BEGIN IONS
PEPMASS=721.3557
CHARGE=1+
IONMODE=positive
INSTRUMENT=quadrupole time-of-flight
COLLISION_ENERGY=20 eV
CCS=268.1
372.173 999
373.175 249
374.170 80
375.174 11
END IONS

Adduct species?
[2M+Na]+
Determine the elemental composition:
C18H27N3O2S
RDBE:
7
